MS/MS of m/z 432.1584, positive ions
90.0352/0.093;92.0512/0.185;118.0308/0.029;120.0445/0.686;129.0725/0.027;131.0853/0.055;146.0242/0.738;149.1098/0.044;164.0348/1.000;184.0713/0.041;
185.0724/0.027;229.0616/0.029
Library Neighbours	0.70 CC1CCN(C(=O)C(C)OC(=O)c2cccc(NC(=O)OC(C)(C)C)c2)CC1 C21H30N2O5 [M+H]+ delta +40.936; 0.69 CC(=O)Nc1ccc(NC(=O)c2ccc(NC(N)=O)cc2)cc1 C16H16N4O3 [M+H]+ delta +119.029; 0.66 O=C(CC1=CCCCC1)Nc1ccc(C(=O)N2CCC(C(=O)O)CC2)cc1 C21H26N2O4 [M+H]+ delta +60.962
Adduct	[M+H]+
Formula	C21H25N3O5S
Precursor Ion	C21H26N3O5S+
Groups	amide; sulfonamide; carbamate; benzene ring
Smiles	O=C(Nc1cccc(S(=O)(=O)NC2CC2)c1)c1ccc(NC(=O)OC(C)(C)C)cc1
Instrument	Bruker timsTOF Pro 2
Collision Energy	60 eV
Ccs	237.6
